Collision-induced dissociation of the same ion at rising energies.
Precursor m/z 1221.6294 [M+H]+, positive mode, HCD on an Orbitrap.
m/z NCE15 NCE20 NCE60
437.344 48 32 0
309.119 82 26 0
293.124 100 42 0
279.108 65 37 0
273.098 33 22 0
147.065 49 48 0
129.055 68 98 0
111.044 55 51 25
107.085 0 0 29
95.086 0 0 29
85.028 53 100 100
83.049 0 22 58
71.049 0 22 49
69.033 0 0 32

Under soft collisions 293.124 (C12H21O8+) leads; under hard collisions 85.028 (C4H5O2+) leads.
Question: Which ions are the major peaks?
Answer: 309.119 C12H21O9+, 293.124 C12H21O8+, 279.108 C11H19O8+, 273.098 C12H17O7+, 147.065 C6H11O4+, 129.055 C6H9O3+, 111.044 C6H7O2+, 85.028 C4H5O2+
Question: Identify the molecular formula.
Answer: C59H96O26
Question: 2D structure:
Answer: C=C(C)C1CCC2(C(=O)OC3OC(COC4OC(CO)C(OC5OC(C)C(O)C(O)C5O)C(O)C4O)C(O)C(O)C3O)CCC3(C)C(CCC4C5(C)CCC(OC6OCC(O)C(O)C6OC6OC(C)C(O)C(O)C6O)C(C)(CO)C5CCC43C)C12
Question: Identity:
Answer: Anemoside B4
Question: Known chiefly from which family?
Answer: Ranunculaceae
